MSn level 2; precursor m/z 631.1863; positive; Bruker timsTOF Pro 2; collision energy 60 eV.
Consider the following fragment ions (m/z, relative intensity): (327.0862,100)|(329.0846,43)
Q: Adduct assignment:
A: [2M+Na]+
Q: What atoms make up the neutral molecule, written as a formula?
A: C16H17ClN2O2
